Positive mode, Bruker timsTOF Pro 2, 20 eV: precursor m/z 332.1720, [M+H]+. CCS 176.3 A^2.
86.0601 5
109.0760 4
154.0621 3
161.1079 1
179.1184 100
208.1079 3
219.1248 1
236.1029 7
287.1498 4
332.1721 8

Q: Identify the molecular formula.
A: C16H21N5O3
Q: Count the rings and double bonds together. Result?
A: 9
Q: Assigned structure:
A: CCn1cc(C2OCCCC2NC(=O)c2cc(C)nc(O)n2)cn1
